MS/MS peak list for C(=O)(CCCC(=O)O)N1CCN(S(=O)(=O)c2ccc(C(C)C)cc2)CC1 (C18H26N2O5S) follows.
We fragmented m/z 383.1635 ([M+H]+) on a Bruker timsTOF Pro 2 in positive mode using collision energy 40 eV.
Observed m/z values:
intense (> 30 %) | 337.159; 269.132
moderate (5–30 %) | 365.153; 339.157; 183.048; 127.100; 119.087; 87.044; 86.084; 85.076
faint (≤ 5 %) | 271.131; 154.111; 153.103; 115.040; 100.077; 99.068
CCS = 191.9
